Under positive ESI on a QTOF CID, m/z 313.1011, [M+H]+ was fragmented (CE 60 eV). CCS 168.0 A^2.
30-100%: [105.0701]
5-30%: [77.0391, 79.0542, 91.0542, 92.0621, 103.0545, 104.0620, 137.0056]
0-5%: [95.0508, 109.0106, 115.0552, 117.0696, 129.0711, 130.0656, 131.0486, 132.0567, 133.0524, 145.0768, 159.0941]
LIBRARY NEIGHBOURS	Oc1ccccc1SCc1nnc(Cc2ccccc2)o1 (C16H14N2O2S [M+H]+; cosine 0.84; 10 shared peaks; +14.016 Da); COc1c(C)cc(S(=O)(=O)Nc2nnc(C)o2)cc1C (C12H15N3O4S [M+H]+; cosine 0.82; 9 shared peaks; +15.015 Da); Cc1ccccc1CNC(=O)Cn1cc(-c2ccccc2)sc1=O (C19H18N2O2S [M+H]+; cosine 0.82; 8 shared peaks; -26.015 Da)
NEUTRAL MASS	312.0932
FORMULA	C17H16N2O2S
DIAGNOSTIC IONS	91.0542 = benzyl/tropylium, 77.0391 = phenyl
SMILES	Cc1ccccc1Cc1nnc(CSc2ccccc2O)o1
